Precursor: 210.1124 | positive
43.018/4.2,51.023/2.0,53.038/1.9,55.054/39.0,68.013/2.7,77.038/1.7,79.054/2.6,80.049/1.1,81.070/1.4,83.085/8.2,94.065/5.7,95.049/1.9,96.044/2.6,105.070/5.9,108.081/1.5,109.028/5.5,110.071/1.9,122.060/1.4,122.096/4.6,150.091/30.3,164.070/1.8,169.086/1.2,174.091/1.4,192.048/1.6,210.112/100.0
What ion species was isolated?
[M+H]+
Provide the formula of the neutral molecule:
C11H15NO3
Molecular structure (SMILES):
Cc1onc(C2CCCCC2)c1C(=O)O
Proposed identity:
3-cyclohexyl-5-methyl-1,2-oxazole-4-carboxylic acid
Which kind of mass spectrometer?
Orbitrap ID-X, MSn scans merged into one pseudo-MS2
CE:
merged NCE 20/40/45/60
